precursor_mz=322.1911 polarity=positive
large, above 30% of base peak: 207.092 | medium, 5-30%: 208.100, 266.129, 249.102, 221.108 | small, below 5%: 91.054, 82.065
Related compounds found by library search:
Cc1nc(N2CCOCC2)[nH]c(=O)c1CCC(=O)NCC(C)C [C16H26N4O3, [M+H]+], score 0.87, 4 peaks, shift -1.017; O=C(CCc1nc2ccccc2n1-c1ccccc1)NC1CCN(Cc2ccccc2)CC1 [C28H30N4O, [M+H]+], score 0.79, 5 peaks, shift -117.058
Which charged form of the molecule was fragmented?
[M+H]+
What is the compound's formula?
C20H23N3O
Give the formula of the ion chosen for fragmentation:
C20H24N3O+
Which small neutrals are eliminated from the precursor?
C4H8 (butene) to 266.129
Connectivity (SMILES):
CC(C)(C)NC(=O)CCc1ccc2nc(-c3ccccc3)[nH]c2c1
MS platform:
Orbitrap ID-X
Collision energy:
NCE 60%
